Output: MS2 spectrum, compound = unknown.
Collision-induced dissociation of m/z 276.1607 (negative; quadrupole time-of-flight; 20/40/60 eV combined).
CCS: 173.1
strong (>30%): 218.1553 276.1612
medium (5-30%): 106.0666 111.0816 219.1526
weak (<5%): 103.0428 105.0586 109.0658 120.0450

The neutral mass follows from [M-H]- as 276.1607 + 1.0073 = 277.1680 Da.
There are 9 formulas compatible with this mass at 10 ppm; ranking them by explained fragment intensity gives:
C16H23NO3 +0.7 ppm, 93%
C10H24N5O2P +4.4 ppm, 93%
C9H20FN7O2 +6.2 ppm, 91%
Tie-break: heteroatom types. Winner C16H23NO3 (+0.7 ppm, RDBE 6); runner-up C10H24N5O2P needs more element kinds.
The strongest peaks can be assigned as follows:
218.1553 C14H20NO-, loss of C2H2O2
111.0816 C7H11O-, loss of C9H11NO2
106.0666 C7H8N-, loss of C9H14O3
105.0586 C7H7N-, loss of C9H15O3
Verdict: CC1CCCC(OCc2cccc(NC(=O)CO)c2)C1 (formula C16H23NO3).
